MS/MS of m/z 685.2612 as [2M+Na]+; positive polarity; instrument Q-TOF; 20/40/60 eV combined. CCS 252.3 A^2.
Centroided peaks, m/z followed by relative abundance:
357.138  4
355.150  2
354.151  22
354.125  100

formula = C17H21N3O2S
smiles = Cc1nc2c(s1)CCCC2CN(C)C(=O)c1ccn(C)c(=O)c1
